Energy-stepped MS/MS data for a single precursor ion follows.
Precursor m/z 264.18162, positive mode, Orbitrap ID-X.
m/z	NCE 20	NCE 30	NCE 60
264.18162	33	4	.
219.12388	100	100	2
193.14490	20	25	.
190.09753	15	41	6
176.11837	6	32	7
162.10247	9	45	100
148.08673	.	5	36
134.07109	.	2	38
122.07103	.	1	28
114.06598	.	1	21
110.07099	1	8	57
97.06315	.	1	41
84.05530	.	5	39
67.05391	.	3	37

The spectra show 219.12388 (C11H15N4O+) as the strongest signal at low energy, with 162.10247 (C9H12N3+) taking its place at high energy.
1. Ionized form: [M+H]+
2. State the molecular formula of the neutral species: C13H21N5O
3. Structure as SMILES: N(CC)C(=O)N1CC(c2n[nH]c(C)n2)C(C2CC2)C1
